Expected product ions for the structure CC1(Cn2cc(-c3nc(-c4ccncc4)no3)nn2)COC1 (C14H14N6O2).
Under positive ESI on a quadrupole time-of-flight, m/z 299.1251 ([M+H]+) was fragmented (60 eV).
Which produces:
105.0455 [1.00] <C6H5N2+>;
121.0406 [0.69] <C6H5N2O+>;
79.0428 [0.20] <C5H5N+>;
107.0615 [0.06] <C6H7N2+>;
186.0545 [0.04];
120.0563 [0.03] <C6H6N3+>;
78.0351 [0.03] <C5H4N+>
